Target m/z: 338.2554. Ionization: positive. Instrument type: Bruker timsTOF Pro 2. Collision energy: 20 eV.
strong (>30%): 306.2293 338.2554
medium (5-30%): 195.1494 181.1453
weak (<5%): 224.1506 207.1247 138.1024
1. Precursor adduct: [M+H]+
2. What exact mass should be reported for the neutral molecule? 337.2478
3. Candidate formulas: C17H31N5O2 (+1.0 ppm), C15H36N3O3P (-3.9 ppm), C16H36ClN3O2 (-4.4 ppm), C15H30F3N5 (+8.3 ppm); 10 CHNOPSFCl formulas within 10 ppm
4. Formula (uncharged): C17H31N5O2
5. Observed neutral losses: CH4O (methanol) to 306.2293
6. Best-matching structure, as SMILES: CCC(CC)(CNC(=O)N1CCn2c(C(C)C)nnc2C1C)OC
7. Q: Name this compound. N-(2-ethyl-2-methoxybutyl)-8-methyl-3-(propan-2-yl)-5H,6H,7H,8H-[1,2,4]triazolo[4,3-a]pyrazine-7-carboxamide
